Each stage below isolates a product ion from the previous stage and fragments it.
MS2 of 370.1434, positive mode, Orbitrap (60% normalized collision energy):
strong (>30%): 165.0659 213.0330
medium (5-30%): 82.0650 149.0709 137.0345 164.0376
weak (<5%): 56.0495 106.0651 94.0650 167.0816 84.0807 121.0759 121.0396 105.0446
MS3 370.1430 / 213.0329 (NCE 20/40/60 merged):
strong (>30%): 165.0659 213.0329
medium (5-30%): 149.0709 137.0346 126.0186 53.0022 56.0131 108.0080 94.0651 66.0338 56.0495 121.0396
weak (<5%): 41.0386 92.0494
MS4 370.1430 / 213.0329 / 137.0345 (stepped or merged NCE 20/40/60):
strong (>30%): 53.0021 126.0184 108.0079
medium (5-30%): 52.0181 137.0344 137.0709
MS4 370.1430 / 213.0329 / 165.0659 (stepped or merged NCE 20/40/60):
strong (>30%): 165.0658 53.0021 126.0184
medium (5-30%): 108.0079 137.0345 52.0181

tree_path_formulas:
C16H24N3O5S+, minus C8H15NO2 gives C8H9N2O3S+, minus OS gives C8H9N2O2+
adduct: [M+H]+
formula: C16H23N3O5S
smiles: O=S(=O)(c1cc2n(c1)CCCNC2=O)N1CCC(C(=O)OCC)CC1
name: ETHYL 1-({1-OXO-1H,2H,3H,4H,5H-PYRROLO[1,2-A][1,4]DIAZEPIN-8-YL}SULFONYL)PIPERIDINE-4-CARBOXYLATE
